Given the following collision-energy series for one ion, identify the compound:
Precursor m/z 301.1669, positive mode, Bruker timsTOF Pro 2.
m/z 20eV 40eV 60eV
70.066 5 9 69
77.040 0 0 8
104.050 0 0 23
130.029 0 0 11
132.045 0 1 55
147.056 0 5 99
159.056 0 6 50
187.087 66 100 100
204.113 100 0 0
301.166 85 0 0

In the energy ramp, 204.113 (C11H14N3O+) starts as the base peak and 187.087 (C11H11N2O+) ends as it.
PRECURSOR_TYPE: [M+H]+
Proposed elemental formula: C16H20N4O2
SMILES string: CC(Cn1ncc2ccccc2c1=O)NC(=O)C1CCCN1
Record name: N-[1-(1-oxo-1,2-dihydrophthalazin-2-yl)propan-2-yl]pyrrolidine-2-carboxamide
